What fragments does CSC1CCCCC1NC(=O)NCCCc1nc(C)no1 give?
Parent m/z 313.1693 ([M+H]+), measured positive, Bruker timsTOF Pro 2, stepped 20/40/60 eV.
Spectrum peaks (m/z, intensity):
68.050 / 4 = C4H6N+
69.034 / 14 = C4H5O+
79.055 / 21 = C6H7+
80.050 / 3 = C5H6N+
81.070 / 78 = C6H9+
82.053 / 6 = C4H6N2+
97.077 / 13 = C5H9N2+
98.097 / 11 = C6H12N+
125.072 / 88 = C6H9N2O+
129.074 / 41 = C7H13S+
142.098 / 100 = C6H12N3O+
146.101 / 87 = C7H16NS+
148.096 / 4
168.078 / 32 = C7H10N3O2+
172.079 / 11 = C8H14NOS+
313.170 / 13 = C14H25N4O2S+
